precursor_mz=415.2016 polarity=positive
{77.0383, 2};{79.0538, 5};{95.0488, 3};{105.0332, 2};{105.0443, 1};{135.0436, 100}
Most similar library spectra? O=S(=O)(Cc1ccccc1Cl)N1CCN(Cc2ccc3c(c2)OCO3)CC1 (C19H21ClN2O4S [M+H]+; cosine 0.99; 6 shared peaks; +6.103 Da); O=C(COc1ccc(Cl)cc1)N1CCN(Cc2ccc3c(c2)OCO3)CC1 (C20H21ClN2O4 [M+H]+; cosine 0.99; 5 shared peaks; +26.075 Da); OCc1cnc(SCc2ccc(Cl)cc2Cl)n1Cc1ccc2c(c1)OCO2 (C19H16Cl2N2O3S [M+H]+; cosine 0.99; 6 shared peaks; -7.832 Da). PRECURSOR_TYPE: [M+H]+. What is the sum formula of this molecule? C26H26N2O3. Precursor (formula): C26H27N2O3+. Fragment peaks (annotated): 135.0436 C8H7O2+, 79.0538 C6H7+. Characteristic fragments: 135.0436 = methylenedioxybenzyl or methoxybenzoyl. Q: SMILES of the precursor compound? O=C(C(c1ccccc1)c1ccccc1)N1CCN(Cc2ccc3c(c2)OCO3)CC1. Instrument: Orbitrap ID-X. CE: NCE 60.
